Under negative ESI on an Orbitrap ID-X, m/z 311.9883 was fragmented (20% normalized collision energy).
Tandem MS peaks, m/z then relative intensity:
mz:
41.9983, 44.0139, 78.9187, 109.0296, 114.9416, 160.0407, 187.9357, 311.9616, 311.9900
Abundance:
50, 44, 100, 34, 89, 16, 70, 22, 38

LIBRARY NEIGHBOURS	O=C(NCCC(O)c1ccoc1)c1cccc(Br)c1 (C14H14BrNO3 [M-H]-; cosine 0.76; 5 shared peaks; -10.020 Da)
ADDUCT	[M-H]-
NEUTRAL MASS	312.9950
FORMULA	C12H12BrNO4
SMILES	O=C(NCCC(O)c1ccco1)c1ccc(Br)o1
